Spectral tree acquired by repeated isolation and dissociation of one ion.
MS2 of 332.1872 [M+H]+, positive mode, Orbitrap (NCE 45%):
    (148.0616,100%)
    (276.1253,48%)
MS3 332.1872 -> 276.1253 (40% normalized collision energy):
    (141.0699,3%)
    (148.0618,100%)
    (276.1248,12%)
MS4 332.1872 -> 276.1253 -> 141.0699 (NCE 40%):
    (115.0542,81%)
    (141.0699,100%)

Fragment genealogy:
C20H22N5+ -(C4H8)-> C16H14N5+ -(C5H5N5)-> C11H9+
Formula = C20H21N5
Smiles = CC(C)(C)n1nc(Cc2cccc3ccccc23)c2c(N)ncnc21
